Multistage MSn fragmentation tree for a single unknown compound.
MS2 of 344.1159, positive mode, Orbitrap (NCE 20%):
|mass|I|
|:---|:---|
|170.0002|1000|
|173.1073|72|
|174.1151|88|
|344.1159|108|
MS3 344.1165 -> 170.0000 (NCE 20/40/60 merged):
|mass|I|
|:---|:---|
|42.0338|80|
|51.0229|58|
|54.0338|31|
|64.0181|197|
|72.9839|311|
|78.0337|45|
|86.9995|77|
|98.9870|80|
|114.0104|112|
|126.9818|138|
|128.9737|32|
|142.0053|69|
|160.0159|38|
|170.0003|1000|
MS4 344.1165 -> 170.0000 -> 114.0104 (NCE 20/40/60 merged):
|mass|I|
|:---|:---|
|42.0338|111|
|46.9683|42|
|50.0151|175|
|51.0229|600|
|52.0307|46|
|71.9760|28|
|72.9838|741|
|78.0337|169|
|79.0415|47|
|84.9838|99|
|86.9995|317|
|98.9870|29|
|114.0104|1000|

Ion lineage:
C18H19ClN3O2+ -(C11H14N2)-> C7H5ClNO2+ -(C2O2)-> C5H5ClN+
Which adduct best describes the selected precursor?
[M+H]+
Which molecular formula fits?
C18H18ClN3O2
Which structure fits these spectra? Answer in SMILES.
COc1ncc(C(=O)N2CCN(C3CC3)c3ccccc32)cc1Cl
